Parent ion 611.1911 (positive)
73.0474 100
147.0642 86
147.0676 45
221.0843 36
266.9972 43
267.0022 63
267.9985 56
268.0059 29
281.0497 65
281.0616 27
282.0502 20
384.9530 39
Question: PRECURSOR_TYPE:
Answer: [2M+Na]+
Question: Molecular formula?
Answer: C12H17F3N2OS
Question: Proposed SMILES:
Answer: C1CC(O)CC(C)(C)CN1c1ncc(C(F)(F)F)s1
Question: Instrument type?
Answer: Bruker timsTOF Pro 2
Question: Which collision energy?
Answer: 60 eV
Question: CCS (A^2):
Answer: 230.2
